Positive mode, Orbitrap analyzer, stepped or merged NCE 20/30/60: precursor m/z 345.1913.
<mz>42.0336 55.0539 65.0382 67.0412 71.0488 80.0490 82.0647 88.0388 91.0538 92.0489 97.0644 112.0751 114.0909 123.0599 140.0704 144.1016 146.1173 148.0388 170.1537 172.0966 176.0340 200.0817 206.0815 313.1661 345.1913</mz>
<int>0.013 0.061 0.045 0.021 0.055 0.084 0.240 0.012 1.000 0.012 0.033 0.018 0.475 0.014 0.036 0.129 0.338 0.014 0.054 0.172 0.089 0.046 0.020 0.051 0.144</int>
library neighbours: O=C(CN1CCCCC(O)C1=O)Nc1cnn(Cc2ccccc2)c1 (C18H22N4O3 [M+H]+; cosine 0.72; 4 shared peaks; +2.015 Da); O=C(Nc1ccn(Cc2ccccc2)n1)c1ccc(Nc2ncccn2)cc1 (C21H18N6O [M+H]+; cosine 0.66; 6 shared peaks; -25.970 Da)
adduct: [M+H]+
candidate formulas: C11H21FN10O2 (+2.1 ppm), C18H24N4O3 (-2.4 ppm), C9H26FN8O3P (-2.7 ppm), C11H29FN6OS2 (+3.5 ppm); 23 CHNOPSFCl formulas within 5 ppm
formula: C18H24N4O3
fragments: 172.0966 C8H14NO3+; 146.1173 C7H16NO2+; 114.0909 C6H12NO+; 91.0538 C7H7+; 82.0647 C5H8N+
smiles: COCC1CC(OC)CN1C(=O)Nc1cnn(Cc2ccccc2)c1
